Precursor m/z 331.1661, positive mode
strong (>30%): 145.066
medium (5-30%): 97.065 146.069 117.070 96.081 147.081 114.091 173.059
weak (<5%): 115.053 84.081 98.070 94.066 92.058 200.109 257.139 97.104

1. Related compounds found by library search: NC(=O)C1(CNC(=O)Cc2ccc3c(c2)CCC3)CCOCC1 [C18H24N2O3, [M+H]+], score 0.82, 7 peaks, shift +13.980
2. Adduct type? [M+H]+
3. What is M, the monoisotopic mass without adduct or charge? 330.1580
4. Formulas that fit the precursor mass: C13H25F3N2O2S (-0.2 ppm), C18H22N2O4 (+2.6 ppm), C13H28F2N2OS2 (-6.9 ppm); 48 CHNOPSFCl formulas within 10 ppm
5. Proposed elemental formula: C18H22N2O4
6. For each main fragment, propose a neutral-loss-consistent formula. 173.059 C11H9O2+, 147.081 C10H11O+, 145.066 C10H9O+, 117.070 C9H9+, 115.053 C9H7+, 114.091 C6H12NO+, 97.065 C6H9O+, 96.081 C6H10N+
7. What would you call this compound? 4-{[2-(1-benzofuran-2-yl)propanamido]methyl}oxane-4-carboxamide
8. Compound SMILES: CC(C(=O)NCC1(C(N)=O)CCOCC1)c1cc2ccccc2o1
9. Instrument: Bruker timsTOF Pro 2
10. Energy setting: 40 eV
11. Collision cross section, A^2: 177.2
